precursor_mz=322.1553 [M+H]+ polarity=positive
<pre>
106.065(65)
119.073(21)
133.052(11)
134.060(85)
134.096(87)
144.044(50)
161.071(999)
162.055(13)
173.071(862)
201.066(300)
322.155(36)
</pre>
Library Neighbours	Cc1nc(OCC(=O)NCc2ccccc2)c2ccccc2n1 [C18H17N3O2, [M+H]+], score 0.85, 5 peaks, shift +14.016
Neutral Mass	321.1477
Formula	C19H19N3O2
Smiles	c1cccc(CC)c1NC(=O)COc1nc(C)nc2ccccc12
Instrument	Orbitrap ID-X
Collision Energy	NCE 45
